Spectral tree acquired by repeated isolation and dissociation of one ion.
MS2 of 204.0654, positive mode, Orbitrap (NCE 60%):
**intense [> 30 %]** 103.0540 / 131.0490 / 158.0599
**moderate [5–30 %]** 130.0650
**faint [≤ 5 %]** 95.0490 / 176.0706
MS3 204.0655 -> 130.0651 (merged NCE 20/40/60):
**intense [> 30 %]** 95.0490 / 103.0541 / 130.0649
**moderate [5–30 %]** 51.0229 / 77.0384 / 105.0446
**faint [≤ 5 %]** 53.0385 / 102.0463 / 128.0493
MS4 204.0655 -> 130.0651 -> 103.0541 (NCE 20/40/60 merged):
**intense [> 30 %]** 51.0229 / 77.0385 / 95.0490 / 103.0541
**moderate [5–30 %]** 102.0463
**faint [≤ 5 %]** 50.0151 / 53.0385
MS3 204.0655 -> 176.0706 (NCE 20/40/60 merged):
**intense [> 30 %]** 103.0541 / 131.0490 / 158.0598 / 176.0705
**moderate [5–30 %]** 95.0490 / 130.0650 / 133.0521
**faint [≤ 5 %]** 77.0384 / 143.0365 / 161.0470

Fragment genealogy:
C11H10NO3+ -(C2H2O3)-> C9H8N+ -(CHN)-> C8H7+
C11H10NO3+ -(CO)-> C10H10NO2+
Adduct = [M+H]+
Formula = C11H9NO3
Smiles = O=C(O)Cc1cc2ccccc2c(=O)[nH]1
